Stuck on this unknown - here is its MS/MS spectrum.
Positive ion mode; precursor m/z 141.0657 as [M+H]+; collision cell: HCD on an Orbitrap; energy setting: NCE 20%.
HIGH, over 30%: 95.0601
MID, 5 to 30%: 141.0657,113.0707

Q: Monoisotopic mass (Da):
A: 140.0586
Q: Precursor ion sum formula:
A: C6H9N2O2+
Q: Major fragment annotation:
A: 113.0707 C5H9N2O+, 95.0601 C5H7N2+
Q: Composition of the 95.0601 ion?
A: C5H7N2+
Q: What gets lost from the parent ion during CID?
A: CO (carbon monoxide) to 113.0707, CH2O2 (formic acid (or H2O + CO)) to 95.0601
Q: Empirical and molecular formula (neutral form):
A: C6H8N2O2
Q: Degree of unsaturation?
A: 4
Q: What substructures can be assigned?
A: carboxylic acid, pyrazole
Q: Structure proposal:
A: Cc1cc(CC(=O)O)n[nH]1
